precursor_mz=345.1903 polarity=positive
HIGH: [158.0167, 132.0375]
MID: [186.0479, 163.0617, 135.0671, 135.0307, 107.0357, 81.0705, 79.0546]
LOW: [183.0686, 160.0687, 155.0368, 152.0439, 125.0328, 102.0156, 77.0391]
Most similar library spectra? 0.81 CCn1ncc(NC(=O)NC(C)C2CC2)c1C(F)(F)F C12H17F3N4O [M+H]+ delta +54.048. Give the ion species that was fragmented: [M+H]+. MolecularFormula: C16H23F3N4O. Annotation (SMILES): C12CCCC1CC(NC(=O)Nc1cnn(CC)c1C(F)(F)F)CC2. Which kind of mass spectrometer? Bruker timsTOF Pro 2. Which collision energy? 60 eV. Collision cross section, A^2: 179.5.
